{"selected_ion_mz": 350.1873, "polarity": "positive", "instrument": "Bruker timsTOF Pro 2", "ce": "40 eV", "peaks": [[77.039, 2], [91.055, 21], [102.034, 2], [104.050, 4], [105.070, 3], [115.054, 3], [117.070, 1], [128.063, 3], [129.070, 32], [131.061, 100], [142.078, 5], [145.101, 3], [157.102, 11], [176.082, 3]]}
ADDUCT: [M+H]+
FORMULA: C21H23N3O2
SMILES: N#Cc1ccc(NCC(=O)NCC2(c3ccccc3)CCOCC2)cc1
